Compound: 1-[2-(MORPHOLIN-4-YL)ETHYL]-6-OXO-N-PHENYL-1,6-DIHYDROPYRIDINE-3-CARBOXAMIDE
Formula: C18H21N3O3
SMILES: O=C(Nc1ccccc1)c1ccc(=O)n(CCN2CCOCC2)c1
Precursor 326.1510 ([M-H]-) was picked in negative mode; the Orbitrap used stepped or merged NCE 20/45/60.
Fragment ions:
41.998;54 = CNO-|94.029;545 = C5H4NO-|96.045;58 = C5H6NO-|120.045;81 = C7H6NO-|207.113;48 = C11H15N2O2-|213.066;150 = C12H9N2O2-|
326.151;999 = C18H20N3O3-
